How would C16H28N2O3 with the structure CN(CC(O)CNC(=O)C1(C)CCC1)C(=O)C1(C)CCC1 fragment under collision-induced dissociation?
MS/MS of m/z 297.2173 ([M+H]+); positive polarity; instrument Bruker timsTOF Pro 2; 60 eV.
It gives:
peakList = [(70.065, 100, "C4H8N+"), (69.035, 12, "C4H5O+"), (142.089, 11), (97.067, 11, "C6H9O+"), (69.073, 9), (98.062, 8, "C5H8NO+"), (88.078, 8, "C4H10NO+")]
